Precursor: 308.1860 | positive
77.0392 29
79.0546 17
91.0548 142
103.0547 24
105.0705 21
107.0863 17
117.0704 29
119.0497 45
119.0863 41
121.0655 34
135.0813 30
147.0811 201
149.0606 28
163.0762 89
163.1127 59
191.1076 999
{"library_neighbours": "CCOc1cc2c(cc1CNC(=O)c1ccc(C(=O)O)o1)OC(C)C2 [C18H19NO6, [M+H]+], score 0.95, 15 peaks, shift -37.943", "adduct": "[M+H]+", "candidate_formulas": "C17H25NO4 (+1.2 ppm), C15H27F2NOS (+1.9 ppm), C18H21N5 (-3.2 ppm), C17H26ClN3 (-9.1 ppm); 16 CHNOPSFCl formulas within 10 ppm", "formula": "C17H25NO4", "smiles": "CCCN(CC(=O)O)Cc1cc2c(cc1OCC)CC(C)O2", "instrument": "Bruker timsTOF Pro 2", "collision_energy": "stepped 20/40/60 eV", "ccs": "173.3"}
